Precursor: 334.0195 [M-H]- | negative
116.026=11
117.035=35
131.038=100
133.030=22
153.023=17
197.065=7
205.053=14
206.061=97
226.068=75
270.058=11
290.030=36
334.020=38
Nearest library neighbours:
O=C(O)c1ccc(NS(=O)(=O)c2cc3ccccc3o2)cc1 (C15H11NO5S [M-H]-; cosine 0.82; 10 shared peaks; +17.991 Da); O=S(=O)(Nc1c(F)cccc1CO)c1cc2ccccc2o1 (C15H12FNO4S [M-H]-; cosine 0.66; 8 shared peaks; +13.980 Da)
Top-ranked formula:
C15H10FNO5S
Main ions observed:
290.030 C14H9FNO3S-; 117.035 C8H5O-; 116.026 C8H4O-
Resolved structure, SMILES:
C(=O)(O)c1ccc(NS(=O)(=O)c2cc3ccccc3o2)c(F)c1
What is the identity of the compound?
4-(1-benzofuran-2-sulfonamido)-3-fluorobenzoic acid
Which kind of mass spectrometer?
Bruker timsTOF Pro 2
CE:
40 eV
Collision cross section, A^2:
172.7
